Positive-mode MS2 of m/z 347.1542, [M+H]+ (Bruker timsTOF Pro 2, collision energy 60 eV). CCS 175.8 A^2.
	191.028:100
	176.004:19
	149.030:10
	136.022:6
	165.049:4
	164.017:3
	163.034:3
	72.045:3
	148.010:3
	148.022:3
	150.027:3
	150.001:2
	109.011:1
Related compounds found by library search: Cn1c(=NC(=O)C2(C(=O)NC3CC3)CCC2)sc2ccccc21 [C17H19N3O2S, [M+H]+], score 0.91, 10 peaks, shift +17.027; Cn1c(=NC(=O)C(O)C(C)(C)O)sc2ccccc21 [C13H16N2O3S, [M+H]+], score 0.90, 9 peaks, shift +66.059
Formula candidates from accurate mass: C17H22N4O2S (+1.7 ppm), C13H27FO7S (+2.2 ppm), C10H23FN4O8 (-8.9 ppm); 70 CHNOPSFCl formulas within 10 ppm
Provide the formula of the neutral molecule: C17H22N4O2S
Structure, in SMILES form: CN(C)C(=O)N1CCC(C(=O)N=c2sc3ccccc3n2C)CC1
Give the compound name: N1,N1-dimethyl-N4-(3-methyl-2,3-dihydro-1,3-benzothiazol-2-ylidene)piperidine-1,4-dicarboxamide
